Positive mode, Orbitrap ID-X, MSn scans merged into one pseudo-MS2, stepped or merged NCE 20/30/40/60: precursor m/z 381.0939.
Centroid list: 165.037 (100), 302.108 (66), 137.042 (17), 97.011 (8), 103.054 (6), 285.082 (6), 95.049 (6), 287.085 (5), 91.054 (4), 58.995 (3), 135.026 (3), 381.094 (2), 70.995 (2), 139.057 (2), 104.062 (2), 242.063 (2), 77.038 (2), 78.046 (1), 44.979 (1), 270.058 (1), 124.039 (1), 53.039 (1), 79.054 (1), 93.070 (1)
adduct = [M+H]+
formula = C17H20N2O4S2
smiles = COc1ccc(NC(=O)c2csc3c2CCCC3)cc1NS(C)(=O)=O
